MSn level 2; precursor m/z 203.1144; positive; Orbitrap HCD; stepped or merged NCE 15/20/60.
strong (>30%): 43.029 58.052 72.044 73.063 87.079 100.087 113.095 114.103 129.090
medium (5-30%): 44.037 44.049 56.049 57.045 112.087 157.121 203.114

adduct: [M]+
formula: C7H15N4O3+
fragments: 129.090 C5H11N3O+; 114.103 C5H12N3+; 113.095 C5H11N3+
smiles: CN=C(NCC1CCOC1)N[N+](=O)O
name: (+)-Dinotefuran
